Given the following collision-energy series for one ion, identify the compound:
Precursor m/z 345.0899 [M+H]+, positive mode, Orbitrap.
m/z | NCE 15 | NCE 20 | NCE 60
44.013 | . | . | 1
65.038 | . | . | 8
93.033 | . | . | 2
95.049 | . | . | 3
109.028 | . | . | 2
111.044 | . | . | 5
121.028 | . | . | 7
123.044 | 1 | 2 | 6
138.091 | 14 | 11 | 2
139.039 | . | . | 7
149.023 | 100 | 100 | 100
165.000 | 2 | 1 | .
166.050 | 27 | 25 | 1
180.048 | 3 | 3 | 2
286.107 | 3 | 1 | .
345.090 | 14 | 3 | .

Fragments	166.050 C8H8NO3+, 149.023 C8H5O3+, 138.091 C8H12NO+
Formula	C17H16N2O4S
Name	N-[(2-hydroxy-3,5-dimethylphenyl)carbamothioyl]-1,3-benzodioxole-5-carboxamide
Smiles	Cc1cc(C)c(O)c(NC(=S)NC(=O)c2ccc3c(c2)OCO3)c1
